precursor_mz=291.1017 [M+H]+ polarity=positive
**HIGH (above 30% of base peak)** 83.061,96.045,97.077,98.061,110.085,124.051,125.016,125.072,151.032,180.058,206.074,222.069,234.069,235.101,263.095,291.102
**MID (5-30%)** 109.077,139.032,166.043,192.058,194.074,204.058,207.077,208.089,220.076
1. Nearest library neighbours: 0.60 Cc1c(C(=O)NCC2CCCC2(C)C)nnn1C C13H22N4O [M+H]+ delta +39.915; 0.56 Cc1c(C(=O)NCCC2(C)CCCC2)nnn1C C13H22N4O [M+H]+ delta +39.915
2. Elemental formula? C14H15ClN4O
3. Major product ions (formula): 166.043 C9H9ClN+, 151.032 C9H8Cl+, 139.032 C8H8Cl+, 125.016 C7H6Cl+, 124.051 C5H6N3O+
4. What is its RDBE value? 9
5. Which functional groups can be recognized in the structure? amide; benzene ring; aryl chloride
6. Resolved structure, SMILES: Cc1c(C(=O)N2CC(c3cccc(Cl)c3)C2)nnn1C
7. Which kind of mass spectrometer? Bruker timsTOF Pro 2
8. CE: 20 eV
9. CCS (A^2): 170.9
